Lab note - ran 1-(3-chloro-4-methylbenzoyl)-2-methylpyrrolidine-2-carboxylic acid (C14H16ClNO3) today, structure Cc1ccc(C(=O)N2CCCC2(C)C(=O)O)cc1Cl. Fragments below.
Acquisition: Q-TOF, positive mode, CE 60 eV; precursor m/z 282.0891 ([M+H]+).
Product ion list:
84.0805=6
89.0386=52
98.9999=23
125.0156=100
153.0110=12
